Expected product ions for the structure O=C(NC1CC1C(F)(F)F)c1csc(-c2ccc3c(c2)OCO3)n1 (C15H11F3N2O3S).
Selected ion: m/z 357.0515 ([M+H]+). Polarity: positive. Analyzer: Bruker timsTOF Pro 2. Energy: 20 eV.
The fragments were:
```text
232.0070[100%]
234.0040[6%]
250.0176[2%]
337.0452[7%]
339.0407[3%]
357.0519[59%]
```
